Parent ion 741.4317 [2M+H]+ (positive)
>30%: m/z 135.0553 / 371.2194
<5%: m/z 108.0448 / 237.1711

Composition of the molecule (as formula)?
C19H26N6O2
SMILES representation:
CNc1ncccc1C(=O)N1CCC(C2CC2)C1c1n[nH]c(=O)n1C(C)C
Instrument:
Bruker timsTOF Pro 2
CE:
stepped 20/40/60 eV
Collision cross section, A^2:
263.8
